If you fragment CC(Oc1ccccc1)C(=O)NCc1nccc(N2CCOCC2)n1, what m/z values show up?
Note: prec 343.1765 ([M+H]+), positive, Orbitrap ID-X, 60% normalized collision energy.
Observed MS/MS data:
91.054:3[C7H7+] 93.069:9[C7H9+] 95.049:6[C6H7O+] 121.064:22[C8H9O+] 166.097:5[C8H12N3O+] 179.105:8[C9H13N3O+] 191.105:7[C10H13N3O+] 192.113:11 193.108:100[C9H13N4O+] 195.124:10[C9H15N4O+] 221.140:10[C11H17N4O+] 249.135:3[C12H17N4O2+]
